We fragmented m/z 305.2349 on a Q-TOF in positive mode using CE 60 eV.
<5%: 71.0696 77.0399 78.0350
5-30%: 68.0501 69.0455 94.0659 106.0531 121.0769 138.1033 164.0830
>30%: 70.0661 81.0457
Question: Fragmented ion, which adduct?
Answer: [M+H]+
Question: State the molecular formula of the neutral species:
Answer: C17H28N4O
Question: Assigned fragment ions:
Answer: 138.1033 C7H12N3+; 121.0769 C7H9N2+; 81.0457 C4H5N2+; 70.0661 C4H8N+; 69.0455 C3H5N2+
Question: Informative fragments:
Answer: 70.0661 = pyrrolinium (proline/pyrrolidine immonium)
Question: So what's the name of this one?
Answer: N-[(1,4-dimethylcyclohexyl)methyl]-3-(1H-pyrazol-1-yl)pyrrolidine-1-carboxamide
Question: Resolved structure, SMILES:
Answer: CC1CCC(C)(CNC(=O)N2CCC(n3cccn3)C2)CC1
